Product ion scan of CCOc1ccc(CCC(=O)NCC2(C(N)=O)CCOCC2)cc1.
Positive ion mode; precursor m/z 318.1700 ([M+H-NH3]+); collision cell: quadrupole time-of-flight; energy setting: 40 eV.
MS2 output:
big peaks [30-100%]: 135.0811 [C9H11O+] 107.0494 [C7H7O+] 97.0647 [C6H9O+]. mid-size peaks [5-30%]: 114.0905 [C6H12NO+] 96.0810 [C6H10N+] 84.0812 [C5H10N+] 79.0546 [C6H7+].
Collision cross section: 176.6
